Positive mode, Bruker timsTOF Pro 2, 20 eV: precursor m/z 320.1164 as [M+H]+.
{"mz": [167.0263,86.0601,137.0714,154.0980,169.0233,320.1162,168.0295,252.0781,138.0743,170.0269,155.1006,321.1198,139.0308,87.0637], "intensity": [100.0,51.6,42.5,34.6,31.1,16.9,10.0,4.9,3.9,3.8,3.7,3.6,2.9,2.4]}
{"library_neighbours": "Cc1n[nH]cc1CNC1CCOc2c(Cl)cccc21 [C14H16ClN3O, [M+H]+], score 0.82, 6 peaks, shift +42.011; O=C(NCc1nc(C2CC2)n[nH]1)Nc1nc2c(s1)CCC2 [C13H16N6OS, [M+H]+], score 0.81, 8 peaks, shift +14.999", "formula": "C16H18ClN3O2", "fragments": "252.0781 C13H15ClNO2+; 167.0263 C9H8ClO+; 154.0980 C7H12N3O+; 137.0714 C7H9N2O+; 86.0601 C4H8NO+", "smiles": "O=C(CCCn1cccn1)NC1CCOc2c(Cl)cccc21"}
